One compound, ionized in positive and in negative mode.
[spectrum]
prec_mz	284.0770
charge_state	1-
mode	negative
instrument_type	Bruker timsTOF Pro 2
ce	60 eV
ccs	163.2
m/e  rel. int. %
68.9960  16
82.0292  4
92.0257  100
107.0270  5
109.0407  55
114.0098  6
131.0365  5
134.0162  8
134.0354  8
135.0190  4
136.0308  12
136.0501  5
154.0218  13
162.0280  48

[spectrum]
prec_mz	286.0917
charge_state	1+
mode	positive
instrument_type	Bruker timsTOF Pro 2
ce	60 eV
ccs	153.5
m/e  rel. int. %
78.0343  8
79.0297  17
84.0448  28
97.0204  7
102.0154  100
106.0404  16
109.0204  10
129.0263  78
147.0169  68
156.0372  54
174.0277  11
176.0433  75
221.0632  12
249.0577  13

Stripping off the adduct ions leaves 285.0843 from 284.0770 as [M-H]-; 285.0844 from 286.0917 as [M+H]+.
{"formula": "C11H10F3N5O", "fragments": "from the [M+H]+ precursor, 176.0433 C6H5F3N3+, 156.0372 C6H4F2N3+, 147.0169 C5H2F3N2+, 129.0263 C5H3F2N2+, 106.0404 C5H4N3+", "smiles": "Cc1cc(=O)[nH]c(CNc2nccc(C(F)(F)F)n2)n1", "name": "6-methyl-2-({[4-(trifluoromethyl)pyrimidin-2-yl]amino}methyl)-3,4-dihydropyrimidin-4-one"}
